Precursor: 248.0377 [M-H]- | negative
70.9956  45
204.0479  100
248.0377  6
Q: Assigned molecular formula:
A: C12H11NO3S
Q: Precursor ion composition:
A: C12H10NO3S-
Q: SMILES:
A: COc1cccc(-c2nc(C)c(C(=O)O)s2)c1
Q: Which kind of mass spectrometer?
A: Orbitrap ID-X
Q: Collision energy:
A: NCE 15%
